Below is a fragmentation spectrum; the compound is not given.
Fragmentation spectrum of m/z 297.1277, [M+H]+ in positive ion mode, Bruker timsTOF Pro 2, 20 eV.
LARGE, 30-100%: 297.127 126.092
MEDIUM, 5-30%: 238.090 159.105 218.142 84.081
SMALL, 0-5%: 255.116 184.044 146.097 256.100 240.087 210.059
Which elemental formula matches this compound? C14H20N2O3S. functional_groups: amide; sulfone; aniline nitrogen; benzene ring; piperidine. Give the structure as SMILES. S(C)(=O)(=O)c1ccccc1N1CCCC(NC(C)=O)C1.
